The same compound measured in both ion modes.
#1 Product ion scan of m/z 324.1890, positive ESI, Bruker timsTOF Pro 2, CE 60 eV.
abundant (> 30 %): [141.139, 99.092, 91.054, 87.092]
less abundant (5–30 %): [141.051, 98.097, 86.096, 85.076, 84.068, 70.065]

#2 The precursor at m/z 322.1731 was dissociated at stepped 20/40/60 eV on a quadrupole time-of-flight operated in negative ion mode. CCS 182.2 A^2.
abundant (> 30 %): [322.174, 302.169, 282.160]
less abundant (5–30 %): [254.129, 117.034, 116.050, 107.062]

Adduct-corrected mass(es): 323.1817 from 324.1890 as [M+H]+, 323.1804 from 322.1731 as [M-H]-.
Formula: C17H23F2N3O
Fragments: from the [M+H]+ precursor, 141.139 C8H17N2+; 99.092 C5H11N2+; 91.054 C7H7+; 87.092 C4H11N2+; 70.065 C4H8N+
Smiles: O=C(NC(c1ccccc1)C(F)F)N1CCN(C2CCC2)CC1
